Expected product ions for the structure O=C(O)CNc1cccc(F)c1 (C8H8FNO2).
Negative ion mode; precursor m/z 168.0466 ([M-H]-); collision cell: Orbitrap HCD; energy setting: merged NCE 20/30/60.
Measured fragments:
Large, >30%:
124.0564	168.0463
Small, <5%:
75.0236	95.0298
